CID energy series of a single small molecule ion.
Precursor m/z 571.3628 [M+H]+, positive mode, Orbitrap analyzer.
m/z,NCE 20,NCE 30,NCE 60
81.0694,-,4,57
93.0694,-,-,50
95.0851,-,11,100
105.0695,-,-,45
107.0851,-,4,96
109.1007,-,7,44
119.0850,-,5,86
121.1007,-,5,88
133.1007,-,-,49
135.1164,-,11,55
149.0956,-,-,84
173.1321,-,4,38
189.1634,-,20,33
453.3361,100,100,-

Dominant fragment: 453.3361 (C30H45O3+) at low energy, 95.0851 (C7H11+) at high energy.
Fragments	453.3361 C30H45O3+; 189.1634 C14H21+; 173.1321 C13H17+; 149.0956 C10H13O+; 135.1164 C10H15+; 133.1007 C10H13+; 121.1007 C9H13+; 119.0850 C9H11+
Formula	C34H50O7
Class	Triterpenoids
Smiles	CC1(C(=O)O)CCC2(C)CCC3(C)C(=CC(=O)C4C5(C)CCC(OC(=O)CCC(=O)O)C(C)(C)C5CCC43C)C2C1
Name	carbenoxolone
